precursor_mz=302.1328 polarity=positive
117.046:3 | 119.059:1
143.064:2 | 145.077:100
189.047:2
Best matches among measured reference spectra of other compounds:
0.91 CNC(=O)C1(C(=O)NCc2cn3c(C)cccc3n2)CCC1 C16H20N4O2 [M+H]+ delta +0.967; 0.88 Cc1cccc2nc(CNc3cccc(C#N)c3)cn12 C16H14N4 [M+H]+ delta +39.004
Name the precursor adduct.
[M+H-H2O]+
Monoisotopic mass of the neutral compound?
319.1354
From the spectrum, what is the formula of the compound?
C16H21N3O2S
What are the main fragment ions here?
145.077 C9H9N2+, 117.046 C7H5N2+
Structure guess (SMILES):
O=C(CS(=O)Cc1cn2c(C)cccc2n1)N(CC)C1CC1
Can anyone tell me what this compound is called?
N-cyclopropyl-N-ethyl-2-({5-methylimidazo[1,2-a]pyridin-2-yl}methanesulfinyl)acetamide
Instrument:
Bruker timsTOF Pro 2
Which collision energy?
40 eV
CCS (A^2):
165.8
